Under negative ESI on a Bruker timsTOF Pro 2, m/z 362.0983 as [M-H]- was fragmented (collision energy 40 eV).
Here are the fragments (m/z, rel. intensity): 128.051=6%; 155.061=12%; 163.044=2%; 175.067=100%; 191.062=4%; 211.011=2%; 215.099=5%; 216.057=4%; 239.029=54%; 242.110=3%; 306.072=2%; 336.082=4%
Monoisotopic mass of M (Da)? 363.1053. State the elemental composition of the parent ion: C17H17FN3O3S-. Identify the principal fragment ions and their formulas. 239.029 C10H8FN2O2S-; 175.067 C10H8FN2-; 155.061 C10H7N2-. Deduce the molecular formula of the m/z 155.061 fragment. C10H7N2-. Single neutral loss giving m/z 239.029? C7H9NO. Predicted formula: C17H18FN3O3S. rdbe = 10. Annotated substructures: sulfonamide, benzene ring, pyrazole, aryl fluoride, alkyne. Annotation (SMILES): C#CC(NS(=O)(=O)c1ccc(-n2cc(C)cn2)c(F)c1)C1CCOC1.
